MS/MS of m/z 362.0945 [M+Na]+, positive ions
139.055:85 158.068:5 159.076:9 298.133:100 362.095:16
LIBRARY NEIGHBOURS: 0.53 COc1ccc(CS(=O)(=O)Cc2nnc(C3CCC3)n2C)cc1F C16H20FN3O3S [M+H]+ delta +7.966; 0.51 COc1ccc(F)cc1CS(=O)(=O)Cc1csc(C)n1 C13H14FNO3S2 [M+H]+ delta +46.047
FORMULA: C15H18FN3O3S
PRECURSOR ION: C15H18FN3NaO3S+
FRAGMENTS: 158.068 C7H9N3Na+
NAME: 3-[(3-fluoro-4-methoxyphenyl)methanesulfonyl]-5H,6H,7H,8H,9H-[1,2,4]triazolo[4,3-a]azepine
SMILES: n1nc2n(c1S(=O)(=O)Cc1ccc(OC)c(F)c1)CCCCC2
INSTRUMENT: Orbitrap ID-X
COLLISION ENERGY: NCE 20
